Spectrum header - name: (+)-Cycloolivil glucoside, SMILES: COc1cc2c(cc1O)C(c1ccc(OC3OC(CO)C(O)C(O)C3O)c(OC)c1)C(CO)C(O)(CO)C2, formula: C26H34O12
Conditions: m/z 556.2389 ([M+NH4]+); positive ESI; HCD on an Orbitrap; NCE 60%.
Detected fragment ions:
137.0594 (1000)
187.0752 (604)
189.0908 (243)
175.0753 (212)
291.1018 (172)
263.1062 (147)
174.0674 (130)
231.0804 (129)
85.0280 (125)
248.0830 (118)
279.1015 (114)
217.0858 (107)
276.0780 (94)
157.0644 (83)
219.0805 (79)
247.0751 (76)
